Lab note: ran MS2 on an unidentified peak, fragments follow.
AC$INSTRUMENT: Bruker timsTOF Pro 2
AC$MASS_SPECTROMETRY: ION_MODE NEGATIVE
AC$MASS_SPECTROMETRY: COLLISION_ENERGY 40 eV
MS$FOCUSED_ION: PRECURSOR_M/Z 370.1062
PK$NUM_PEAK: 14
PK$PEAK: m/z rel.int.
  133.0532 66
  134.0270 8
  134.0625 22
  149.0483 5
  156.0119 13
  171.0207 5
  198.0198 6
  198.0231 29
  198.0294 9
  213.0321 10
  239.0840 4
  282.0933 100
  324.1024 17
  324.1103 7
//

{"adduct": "[M+HCOO]-", "formula": "C14H19N3O4S", "groups": "amide, sulfonamide, benzene ring, piperidine", "smiles": "CC(=O)Nc1ccc(S(=O)(=O)N2CCC(C(N)=O)CC2)cc1"}
